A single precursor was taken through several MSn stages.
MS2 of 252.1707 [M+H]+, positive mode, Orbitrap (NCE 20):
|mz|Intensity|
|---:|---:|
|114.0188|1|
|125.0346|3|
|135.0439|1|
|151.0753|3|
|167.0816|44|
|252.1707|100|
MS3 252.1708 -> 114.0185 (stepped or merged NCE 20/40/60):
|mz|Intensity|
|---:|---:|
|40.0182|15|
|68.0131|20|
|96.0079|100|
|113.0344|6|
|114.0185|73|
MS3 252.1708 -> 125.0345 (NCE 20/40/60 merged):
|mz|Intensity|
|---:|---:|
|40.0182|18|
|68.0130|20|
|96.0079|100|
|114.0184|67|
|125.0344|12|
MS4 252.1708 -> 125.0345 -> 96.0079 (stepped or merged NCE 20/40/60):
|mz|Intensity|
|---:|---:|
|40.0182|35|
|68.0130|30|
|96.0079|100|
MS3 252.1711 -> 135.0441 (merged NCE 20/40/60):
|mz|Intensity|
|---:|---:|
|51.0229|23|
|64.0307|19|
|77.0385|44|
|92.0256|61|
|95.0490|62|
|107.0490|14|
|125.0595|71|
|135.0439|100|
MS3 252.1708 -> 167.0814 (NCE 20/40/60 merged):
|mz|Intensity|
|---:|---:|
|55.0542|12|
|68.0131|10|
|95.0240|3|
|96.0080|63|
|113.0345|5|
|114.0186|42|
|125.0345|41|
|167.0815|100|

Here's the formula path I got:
C13H22N3O2+ -(C8H17N)-> C5H5N2O2+ -(CH3N)-> C4H2NO2+
C13H22N3O2+ -(C5H11N)-> C8H11N2O2+
Q: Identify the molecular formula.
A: C13H21N3O2
Q: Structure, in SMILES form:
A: CC(CNC(=O)c1cocn1)CN1CCCCC1
